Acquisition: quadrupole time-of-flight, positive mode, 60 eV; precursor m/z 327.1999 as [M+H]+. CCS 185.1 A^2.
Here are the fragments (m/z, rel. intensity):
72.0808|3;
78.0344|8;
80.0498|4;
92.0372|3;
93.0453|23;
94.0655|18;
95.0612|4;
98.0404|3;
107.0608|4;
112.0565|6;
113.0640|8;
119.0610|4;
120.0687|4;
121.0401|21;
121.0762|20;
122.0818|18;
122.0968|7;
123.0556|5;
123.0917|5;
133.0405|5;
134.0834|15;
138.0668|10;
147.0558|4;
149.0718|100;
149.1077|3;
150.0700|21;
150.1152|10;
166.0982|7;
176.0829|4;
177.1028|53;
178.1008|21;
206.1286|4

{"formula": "C16H24F2N4O", "smiles": "c1(N(CC)CC)ccc(C(=O)NCC2CCNCC2(F)F)cn1"}
